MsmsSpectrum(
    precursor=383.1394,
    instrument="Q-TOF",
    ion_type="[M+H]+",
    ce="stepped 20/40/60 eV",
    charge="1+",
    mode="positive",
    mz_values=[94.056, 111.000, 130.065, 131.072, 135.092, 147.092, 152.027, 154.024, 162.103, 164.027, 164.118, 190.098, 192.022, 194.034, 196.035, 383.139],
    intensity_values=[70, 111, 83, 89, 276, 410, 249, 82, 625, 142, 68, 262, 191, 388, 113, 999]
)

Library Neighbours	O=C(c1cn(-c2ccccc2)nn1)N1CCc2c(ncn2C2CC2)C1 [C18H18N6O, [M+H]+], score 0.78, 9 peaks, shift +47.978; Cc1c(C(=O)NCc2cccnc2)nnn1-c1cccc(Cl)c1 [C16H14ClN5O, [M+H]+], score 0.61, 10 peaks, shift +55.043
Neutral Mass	382.1309
Formula	C19H19ClN6O
Precursor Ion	C19H20ClN6O+
Smiles	Cc1c(C(=O)N2CCc3c(ncn3C3CC3)C2)nnn1-c1cccc(Cl)c1
